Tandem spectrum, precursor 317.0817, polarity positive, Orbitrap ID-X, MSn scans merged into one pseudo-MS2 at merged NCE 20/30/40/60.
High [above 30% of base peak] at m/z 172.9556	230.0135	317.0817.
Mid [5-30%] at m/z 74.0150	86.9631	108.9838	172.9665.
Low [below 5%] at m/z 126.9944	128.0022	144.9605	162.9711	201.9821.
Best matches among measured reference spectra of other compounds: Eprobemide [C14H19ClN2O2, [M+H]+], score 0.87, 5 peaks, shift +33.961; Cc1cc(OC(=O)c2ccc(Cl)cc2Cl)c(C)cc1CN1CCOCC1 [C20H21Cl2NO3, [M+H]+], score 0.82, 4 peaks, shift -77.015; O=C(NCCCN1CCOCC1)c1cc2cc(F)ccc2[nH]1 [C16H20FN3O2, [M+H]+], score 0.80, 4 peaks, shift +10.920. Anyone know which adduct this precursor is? [M+H]+. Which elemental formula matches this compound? C14H18Cl2N2O2. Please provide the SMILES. c1(C(=O)NCCCN2CCOCC2)cc(Cl)ccc1Cl. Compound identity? 2,5-dichloro-N-[3-(4-morpholinyl)propyl]benzamide.
